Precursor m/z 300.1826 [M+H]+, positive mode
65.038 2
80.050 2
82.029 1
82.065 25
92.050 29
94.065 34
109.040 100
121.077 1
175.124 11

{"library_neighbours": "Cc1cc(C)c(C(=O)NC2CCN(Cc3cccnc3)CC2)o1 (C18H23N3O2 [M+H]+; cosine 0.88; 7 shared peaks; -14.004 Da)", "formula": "C16H21N5O", "precursor_ion": "C16H22N5O+", "fragments": "109.040 C5H5N2O+; 94.065 C6H8N+; 92.050 C6H6N+", "smiles": "c1cncc(CN2CCC(NC(=O)c3cnn(C)c3)CC2)c1", "instrument": "Bruker timsTOF Pro 2", "collision_energy": "40 eV", "ccs": "173.2"}
